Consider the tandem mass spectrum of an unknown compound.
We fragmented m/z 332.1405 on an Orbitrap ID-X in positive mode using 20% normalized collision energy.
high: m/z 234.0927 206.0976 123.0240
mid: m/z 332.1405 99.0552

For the [M+H]+ case the neutral comes to 332.1405 - 1.0073 = 331.1332 Da.
Mass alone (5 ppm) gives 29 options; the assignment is C17H18FN3O3, error 0.0 ppm, RDBE 10.
Assigned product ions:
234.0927 C13H13FNO2+, loss of C4H6N2O
206.0976 C12H13FNO+, loss of C5H6N2O2
123.0240 C7H4FO+, loss of C10H15N3O2
99.0552 C4H7N2O+, loss of C13H12FNO2
Fragment-to-structure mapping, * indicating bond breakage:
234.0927 *C(=O)C1CCN(C(=O)c2ccccc2F)CC1
206.0976 *C1CCN(C(=O)c2ccccc2F)CC1
123.0240 *C(=O)c1ccccc1F
99.0552 *Nc1cc(C)on1
Identified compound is 1-(2-fluorobenzoyl)-N-(5-methyl-1,2-oxazol-3-yl)piperidine-4-carboxamide; C17H18FN3O3; Cc1cc(NC(=O)C2CCN(C(=O)c3ccccc3F)CC2)no1
